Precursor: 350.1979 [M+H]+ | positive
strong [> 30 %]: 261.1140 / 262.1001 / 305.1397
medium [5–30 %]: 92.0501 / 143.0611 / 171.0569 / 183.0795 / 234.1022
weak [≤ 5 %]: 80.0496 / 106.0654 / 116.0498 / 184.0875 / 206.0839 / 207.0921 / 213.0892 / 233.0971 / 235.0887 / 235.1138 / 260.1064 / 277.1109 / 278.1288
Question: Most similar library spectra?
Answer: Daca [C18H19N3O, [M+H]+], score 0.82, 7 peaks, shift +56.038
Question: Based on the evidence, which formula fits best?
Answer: C20H23N5O
Question: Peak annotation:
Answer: 305.1397 C18H17N4O+, 262.1001 C16H12N3O+, 261.1140 C16H13N4+, 213.0892 C12H11N3O+, 184.0875 C11H10N3+, 171.0569 C10H7N2O+, 143.0611 C9H7N2+, 92.0501 C6H6N+
Question: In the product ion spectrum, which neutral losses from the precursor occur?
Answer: C2H7N (dimethylamine or ethylamine) to 305.1397
Question: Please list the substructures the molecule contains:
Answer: amide, tertiary amine, benzene ring, pyridine, pyrazole
Question: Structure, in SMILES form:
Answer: CN(C)CCN(Cc1ccncc1)C(=O)c1cccc(-n2cccn2)c1
Question: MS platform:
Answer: Bruker timsTOF Pro 2
Question: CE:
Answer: 40 eV
Question: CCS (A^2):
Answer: 189.0
